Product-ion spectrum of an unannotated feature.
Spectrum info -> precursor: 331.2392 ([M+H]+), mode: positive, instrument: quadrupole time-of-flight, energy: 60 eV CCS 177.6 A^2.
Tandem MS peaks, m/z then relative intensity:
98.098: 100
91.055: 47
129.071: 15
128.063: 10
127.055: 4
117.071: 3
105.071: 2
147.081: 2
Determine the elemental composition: C20H30N2O2
Q: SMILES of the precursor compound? O=C(CCCc1ccccc1)N1CCC(CN2CCOCC2)CC1
Annotated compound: 1-{4-[(morpholin-4-yl)methyl]piperidin-1-yl}-4-phenylbutan-1-one
